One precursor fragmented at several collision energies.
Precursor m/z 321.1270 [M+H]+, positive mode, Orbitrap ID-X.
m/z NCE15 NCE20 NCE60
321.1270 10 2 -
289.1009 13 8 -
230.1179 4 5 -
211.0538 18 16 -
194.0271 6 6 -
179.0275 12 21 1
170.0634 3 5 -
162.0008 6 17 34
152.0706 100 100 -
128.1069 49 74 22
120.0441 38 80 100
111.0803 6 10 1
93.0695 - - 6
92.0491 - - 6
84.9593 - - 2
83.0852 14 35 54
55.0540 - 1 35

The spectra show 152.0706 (C8H10NO2+) as the strongest signal at low energy, with 120.0441 (C7H6NO+) taking its place at high energy.
{"fragments": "289.1009 C15H17N2O2S+; 211.0538 C9H11N2O2S+; 179.0275 C8H7N2OS+; 162.0008 C8H4NOS+; 152.0706 C8H10NO2+; 128.1069 C7H14NO+; 120.0441 C7H6NO+; 83.0852 C6H11+", "formula": "C16H20N2O3S", "smiles": "COC(=O)c1ccccc1NC(=S)NC(=O)C1CCCCC1"}
